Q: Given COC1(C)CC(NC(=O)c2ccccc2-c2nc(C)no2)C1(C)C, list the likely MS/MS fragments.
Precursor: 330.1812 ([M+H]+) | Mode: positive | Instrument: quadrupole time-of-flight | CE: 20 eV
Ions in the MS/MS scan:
95.0861,80 (C7H11+); 127.1122,72 (C8H15O+); 187.0508,1000 (C10H7N2O2+); 330.1811,361 (C18H24N3O3+)
Ion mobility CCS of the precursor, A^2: 182.0
